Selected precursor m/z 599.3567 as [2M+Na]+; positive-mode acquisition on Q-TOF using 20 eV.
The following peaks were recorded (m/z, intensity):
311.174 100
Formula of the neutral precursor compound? C17H24N2O2
Determine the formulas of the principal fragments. 311.174 C17H24N2NaO2+
